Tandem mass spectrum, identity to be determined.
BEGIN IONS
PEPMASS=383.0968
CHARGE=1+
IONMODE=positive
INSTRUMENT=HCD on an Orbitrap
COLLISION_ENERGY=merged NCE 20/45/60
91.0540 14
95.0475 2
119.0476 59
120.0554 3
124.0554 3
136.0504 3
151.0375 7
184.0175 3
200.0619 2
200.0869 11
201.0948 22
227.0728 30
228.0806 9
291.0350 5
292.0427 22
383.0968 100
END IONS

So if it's [M+H]+, the molecule itself is 383.0968 - 1.0073 = 382.0895 Da.
Exam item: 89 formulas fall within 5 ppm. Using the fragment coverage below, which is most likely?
C11H11FN10O5 -0.7 ppm, 100%
C12H23N4O4PS2 -0.8 ppm, 100%
C19H15FN4O2S -1.2 ppm, 100%
C13H23ClN4O3S2 -1.3 ppm, 100%
C10H17F2N8O2PS -1.5 ppm, 100%
Fragments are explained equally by C19H15FN4O2S and C11H11FN10O5; identified formula C19H15FN4O2S (-1.2 ppm, RDBE 14).
My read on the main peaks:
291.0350 C12H8FN4O2S+, loss of toluene (C7H8)
201.0948 C13H12FN+, loss of C6H4N3O2S
200.0869 C13H11FN+, loss of C6H5N3O2S
184.0175 C6H6N3O2S+, loss of C13H10FN
124.0554 C7H7FN+, loss of C12H9N3O2S
119.0476 C6H5N3+, loss of C13H11FNO2S
91.0540 C7H7+, loss of C12H9FN4O2S; benzyl/tropylium
Portions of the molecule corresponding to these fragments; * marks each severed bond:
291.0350 *N(c1cccc(F)c1)S(=O)(=O)c1ccc2nncn2c1
201.0948 *N(Cc1ccccc1)c1cccc(F)c1
200.0869 *N(Cc1ccccc1)c1cccc(F)c1
184.0175 *S(=O)(=O)c1ccc2nncn2c1
The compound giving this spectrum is N-BENZYL-N-(3-FLUOROPHENYL)-[1,2,4]TRIAZOLO[4,3-A]PYRIDINE-6-SULFONAMIDE, C19H15FN4O2S, SMILES O=S(=O)(c1ccc2nncn2c1)N(Cc1ccccc1)c1cccc(F)c1.
